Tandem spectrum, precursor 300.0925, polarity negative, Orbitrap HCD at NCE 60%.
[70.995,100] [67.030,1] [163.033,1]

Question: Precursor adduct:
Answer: [M-H]-
Question: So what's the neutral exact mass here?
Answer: 301.0997
Question: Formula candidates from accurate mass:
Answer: C14H15N5OS (+0.2 ppm), C9H19NO10 (-3.7 ppm), C11H22ClFNO3P (-4.0 ppm), C9H15F4N5S (+4.5 ppm); 18 CHNOPSFCl formulas within 5 ppm
Question: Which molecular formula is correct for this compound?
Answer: C14H15N5OS
Question: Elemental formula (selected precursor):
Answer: C14H14N5OS-
Question: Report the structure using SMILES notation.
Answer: Cc1nc(-n2cccc2)sc1C(=O)NCCn1cccn1
